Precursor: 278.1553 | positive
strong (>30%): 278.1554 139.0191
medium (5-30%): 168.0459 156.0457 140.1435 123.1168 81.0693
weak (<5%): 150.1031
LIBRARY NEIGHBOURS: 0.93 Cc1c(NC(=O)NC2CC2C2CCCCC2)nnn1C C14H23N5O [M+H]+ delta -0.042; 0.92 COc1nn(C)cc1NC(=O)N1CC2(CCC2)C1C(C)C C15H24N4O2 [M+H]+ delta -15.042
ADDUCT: [M+H]+
NEUTRAL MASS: 277.1478
FORMULA: C16H20FNO2
SMILES: O=C(NC1CC1C1CCCCC1)c1ccc(O)c(F)c1
INSTRUMENT: Bruker timsTOF Pro 2
COLLISION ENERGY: 20 eV
CCS: 166.5
